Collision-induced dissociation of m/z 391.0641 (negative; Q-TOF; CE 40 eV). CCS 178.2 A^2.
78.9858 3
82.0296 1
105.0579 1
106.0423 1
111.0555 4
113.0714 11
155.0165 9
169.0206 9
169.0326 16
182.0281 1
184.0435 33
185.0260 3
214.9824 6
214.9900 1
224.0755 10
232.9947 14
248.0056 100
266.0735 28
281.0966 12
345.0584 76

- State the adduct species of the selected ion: [M+HCOO]-
- So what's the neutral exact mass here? 346.0657
- Formula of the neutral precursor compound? C13H18N2O5S2
- What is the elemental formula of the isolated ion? C14H19N2O7S2-
- Ring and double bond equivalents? 6
- Suggested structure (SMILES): Cc1ccc(S(C)(=O)=O)cc1S(=O)(=O)N1CC(CC(N)=O)C1
